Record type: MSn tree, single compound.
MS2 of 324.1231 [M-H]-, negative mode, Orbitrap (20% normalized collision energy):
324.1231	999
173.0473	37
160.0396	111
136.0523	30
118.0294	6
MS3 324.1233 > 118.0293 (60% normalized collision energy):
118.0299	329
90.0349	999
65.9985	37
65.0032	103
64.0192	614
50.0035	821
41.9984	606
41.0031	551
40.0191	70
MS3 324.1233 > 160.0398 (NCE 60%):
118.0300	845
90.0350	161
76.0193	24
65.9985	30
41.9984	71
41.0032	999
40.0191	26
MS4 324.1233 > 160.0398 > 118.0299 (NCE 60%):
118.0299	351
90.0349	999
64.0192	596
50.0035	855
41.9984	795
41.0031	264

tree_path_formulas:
C19H18NO4- -(C10H12O2)-> C9H6NO2- -(C2H2O)-> C7H4NO-
{"formula": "C19H19NO4", "smiles": "COc1ccc(CCNc2cc(=O)oc3ccccc23)cc1OC"}
